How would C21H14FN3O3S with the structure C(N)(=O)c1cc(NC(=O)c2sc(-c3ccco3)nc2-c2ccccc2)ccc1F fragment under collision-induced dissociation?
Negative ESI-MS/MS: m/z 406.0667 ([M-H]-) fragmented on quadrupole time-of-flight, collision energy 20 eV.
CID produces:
mz | rel. int. (%) | Annotation
----- | ----- | -----
226.0337 | 100.0 | C13H8NOS-
179.0258 | 87.6 | C8H4FN2O2-
133.0118 | 47.2 | 
406.0675 | 30.3 | C21H13FN3O3S-
